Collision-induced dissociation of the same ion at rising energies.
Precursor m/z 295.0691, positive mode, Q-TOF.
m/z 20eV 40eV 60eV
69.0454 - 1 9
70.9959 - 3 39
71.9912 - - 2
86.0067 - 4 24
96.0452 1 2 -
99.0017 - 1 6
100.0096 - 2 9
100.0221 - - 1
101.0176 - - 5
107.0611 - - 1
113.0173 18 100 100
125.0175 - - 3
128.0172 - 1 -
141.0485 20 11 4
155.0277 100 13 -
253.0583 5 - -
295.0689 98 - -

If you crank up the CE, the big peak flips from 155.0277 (C6H7N2OS+) to 113.0173 (C4H5N2S+).
1. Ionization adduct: [M+H]+
2. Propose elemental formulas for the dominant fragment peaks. 155.0277 C6H7N2OS+, 141.0485 C6H9N2S+, 113.0173 C4H5N2S+, 86.0067 C3H4NS+
3. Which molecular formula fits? C12H14N4OS2
4. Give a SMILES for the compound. CC(=O)Nc1nc(CSc2nccn2C2CC2)cs1
